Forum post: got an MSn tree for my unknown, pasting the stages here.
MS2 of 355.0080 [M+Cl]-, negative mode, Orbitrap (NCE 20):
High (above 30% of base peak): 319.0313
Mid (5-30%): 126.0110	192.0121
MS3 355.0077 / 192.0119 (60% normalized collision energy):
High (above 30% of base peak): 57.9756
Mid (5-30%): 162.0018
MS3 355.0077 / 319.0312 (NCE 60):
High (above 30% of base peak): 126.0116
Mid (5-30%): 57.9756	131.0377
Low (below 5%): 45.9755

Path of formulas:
C15H13Cl2N2O2S-, minus C6H7Cl2N gives C9H6NO2S-
C15H13Cl2N2O2S-, minus ClH gives C15H12ClN2O2S-
Formula: C15H13ClN2O2S
Smiles: S=C(NCc1ccc2c(c1)OCO2)Nc1ccc(Cl)cc1
